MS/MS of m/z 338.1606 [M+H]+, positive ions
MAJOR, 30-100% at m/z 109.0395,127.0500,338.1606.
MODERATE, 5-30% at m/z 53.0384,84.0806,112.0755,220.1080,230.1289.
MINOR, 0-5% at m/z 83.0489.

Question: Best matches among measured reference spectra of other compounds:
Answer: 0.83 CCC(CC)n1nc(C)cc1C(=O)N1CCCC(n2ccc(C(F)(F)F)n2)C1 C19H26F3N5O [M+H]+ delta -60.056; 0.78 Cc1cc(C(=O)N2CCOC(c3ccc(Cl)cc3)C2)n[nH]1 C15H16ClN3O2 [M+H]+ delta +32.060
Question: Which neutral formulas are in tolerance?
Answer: C18H27NOS2 (-0.2 ppm), C18H19N5O2 (-1.6 ppm), C9H21FN9O2P (-2.0 ppm); 19 CHNOPSFCl formulas within 5 ppm
Question: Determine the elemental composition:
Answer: C18H19N5O2
Question: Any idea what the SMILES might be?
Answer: Cc1cc(C(=O)N2CC(C)C(c3nc(-c4ccccc4)no3)C2)n[nH]1
Question: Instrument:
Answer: Orbitrap ID-X
Question: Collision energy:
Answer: stepped or merged NCE 20/30/60
